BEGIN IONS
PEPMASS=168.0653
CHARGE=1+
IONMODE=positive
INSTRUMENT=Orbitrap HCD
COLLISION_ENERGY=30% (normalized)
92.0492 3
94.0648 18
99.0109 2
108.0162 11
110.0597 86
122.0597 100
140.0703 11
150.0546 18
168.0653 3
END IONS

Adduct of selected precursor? [M+H]+. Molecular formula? C8H9NO3. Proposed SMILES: Cc1cccn(CC(=O)O)c1=O.
